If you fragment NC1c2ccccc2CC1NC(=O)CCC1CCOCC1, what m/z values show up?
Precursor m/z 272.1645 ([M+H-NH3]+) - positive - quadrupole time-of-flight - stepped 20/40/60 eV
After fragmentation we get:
M/Z:
272.1653,141.0916,132.0811,130.0657,123.0812,117.0577,115.0547,95.0861
Abund:
76,29,999,49,29,175,129,98
annotation:
C17H22NO2+,C8H13O2+,C9H10N+,C9H8N+,C8H11O+,C8H7N+,C9H7+,C7H11+
